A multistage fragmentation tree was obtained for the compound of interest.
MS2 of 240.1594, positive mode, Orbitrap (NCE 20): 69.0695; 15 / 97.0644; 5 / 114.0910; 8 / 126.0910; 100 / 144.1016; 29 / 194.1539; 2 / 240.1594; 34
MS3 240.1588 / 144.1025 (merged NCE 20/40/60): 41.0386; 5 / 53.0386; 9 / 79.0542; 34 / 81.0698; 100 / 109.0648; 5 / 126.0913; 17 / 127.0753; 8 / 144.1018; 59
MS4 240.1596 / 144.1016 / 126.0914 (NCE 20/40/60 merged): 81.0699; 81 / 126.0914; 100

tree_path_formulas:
C13H22NO3+, minus C6H8O gives C7H14NO2+, minus H2O gives C7H12NO+
1. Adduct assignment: [M+H]+
2. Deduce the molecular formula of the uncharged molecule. C13H21NO3
3. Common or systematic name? 4-cyclopentaneamidocyclohexane-1-carboxylic acid
4. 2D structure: O=C(O)C1CCC(NC(=O)C2CCCC2)CC1
